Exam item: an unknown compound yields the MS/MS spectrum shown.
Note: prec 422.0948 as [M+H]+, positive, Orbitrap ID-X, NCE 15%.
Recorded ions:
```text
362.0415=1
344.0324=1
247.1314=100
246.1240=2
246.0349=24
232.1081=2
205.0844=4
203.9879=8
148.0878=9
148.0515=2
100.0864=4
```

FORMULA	C19H20ClN3O4S
SMILES	Clc1ccc(S(=O)(=O)N(Cc2nc(-c3ccc(OC)cc3)no2)C(C)C)cc1
